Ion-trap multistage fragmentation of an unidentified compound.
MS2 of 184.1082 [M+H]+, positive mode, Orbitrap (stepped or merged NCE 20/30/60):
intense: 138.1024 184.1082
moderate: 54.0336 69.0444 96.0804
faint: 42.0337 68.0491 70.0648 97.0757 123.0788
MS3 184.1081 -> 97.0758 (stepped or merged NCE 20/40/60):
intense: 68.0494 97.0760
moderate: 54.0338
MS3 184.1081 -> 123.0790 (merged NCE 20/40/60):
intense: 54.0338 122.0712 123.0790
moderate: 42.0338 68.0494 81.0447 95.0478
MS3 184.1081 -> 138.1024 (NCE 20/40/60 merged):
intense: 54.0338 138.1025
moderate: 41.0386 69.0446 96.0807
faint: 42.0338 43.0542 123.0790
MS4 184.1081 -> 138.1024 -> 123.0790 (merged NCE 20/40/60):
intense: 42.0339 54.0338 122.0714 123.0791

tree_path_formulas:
C8H14N3O2+ -(C2H5O2)-> C6H9N3+
C8H14N3O2+ -(CH2O2)-> C7H12N3+ -(CH3)-> C6H9N3+
Formula	C8H13N3O2
Smiles	CC(C)c1nc(CC(=O)O)n(C)n1
